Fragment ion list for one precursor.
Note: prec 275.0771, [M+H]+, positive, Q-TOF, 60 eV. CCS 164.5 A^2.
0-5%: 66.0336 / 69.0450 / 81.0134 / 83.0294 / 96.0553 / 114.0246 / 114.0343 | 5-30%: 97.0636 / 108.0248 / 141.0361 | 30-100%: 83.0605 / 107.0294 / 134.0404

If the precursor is [M+H]+, then M = 275.0771 - 1.0073 = 274.0698 Da.
Candidate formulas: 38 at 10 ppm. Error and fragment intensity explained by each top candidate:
C10H12F2N4OS -0.6 ppm, 100%
C13H11FN4S +3.6 ppm, 100%
C10H15FN4S2 -8.7 ppm, 99%
Fragment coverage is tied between C13H11FN4S and C10H12F2N4OS; the assignment is C13H11FN4S (+3.6 ppm, RDBE 10).
With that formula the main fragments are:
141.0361 C5H7N3S+, loss of C8H5FN
134.0404 C8H5FN+, loss of C5H7N3S
107.0294 C7H4F+, loss of C6H8N4S
Cleaved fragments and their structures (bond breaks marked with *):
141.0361 *Sc1nc(C)cc(N)n1
134.0404 *Cc1cc(C#N)ccc1F
107.0294 *Cc1cc(*)ccc1F
The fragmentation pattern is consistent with Cc1cc(N)nc(SCc2cc(C#N)ccc2F)n1, formula C13H11FN4S.
